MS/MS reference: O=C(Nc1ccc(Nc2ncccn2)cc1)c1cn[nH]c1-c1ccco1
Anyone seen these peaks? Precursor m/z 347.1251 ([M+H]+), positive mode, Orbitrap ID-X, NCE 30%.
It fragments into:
46.0652 77
135.0555 149
161.0347 999
187.0981 901
213.0778 79
347.1259 185
